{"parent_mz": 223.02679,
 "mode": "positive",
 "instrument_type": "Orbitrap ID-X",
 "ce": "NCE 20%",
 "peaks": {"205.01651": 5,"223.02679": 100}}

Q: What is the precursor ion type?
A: [M+H]+
Q: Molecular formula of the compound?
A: C10H7ClN2O2
Q: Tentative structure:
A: O=C(O)c1ccn(-c2ccccc2Cl)n1
